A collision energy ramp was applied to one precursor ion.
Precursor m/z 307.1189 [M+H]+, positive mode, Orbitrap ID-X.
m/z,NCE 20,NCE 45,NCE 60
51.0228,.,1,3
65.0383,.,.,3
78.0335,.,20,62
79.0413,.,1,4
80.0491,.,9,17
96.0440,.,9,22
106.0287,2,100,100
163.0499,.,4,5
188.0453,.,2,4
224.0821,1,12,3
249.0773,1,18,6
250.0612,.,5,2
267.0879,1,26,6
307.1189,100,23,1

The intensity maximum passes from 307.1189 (C17H15N4O2+) at low energy to 106.0287 (C6H4NO+) at high energy.
Fragments	267.0879 C14H11N4O2+, 249.0773 C14H9N4O+, 106.0287 C6H4NO+, 80.0491 C5H6N+, 78.0335 C5H4N+
Formula	C17H14N4O2
Smiles	O=C(Nc1ccc2ncn(C3CC3)c(=O)c2c1)c1cccnc1
